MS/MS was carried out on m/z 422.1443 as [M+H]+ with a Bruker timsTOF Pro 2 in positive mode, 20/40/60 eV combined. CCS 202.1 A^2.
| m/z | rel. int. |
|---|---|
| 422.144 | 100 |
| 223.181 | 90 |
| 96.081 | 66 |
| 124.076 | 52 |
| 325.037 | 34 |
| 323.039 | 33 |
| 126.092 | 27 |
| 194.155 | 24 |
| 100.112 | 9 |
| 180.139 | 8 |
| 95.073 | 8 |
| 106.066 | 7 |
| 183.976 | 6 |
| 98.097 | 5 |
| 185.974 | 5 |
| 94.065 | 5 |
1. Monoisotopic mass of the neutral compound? 421.1365
2. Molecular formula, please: C20H28BrN3O2
3. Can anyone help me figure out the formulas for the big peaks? 223.181 C13H23N2O+; 124.076 C7H10NO+; 96.081 C6H10N+
4. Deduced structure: O=C(CN1CCC(C(=O)N2CCCCCC2)CC1)Nc1cccc(Br)c1
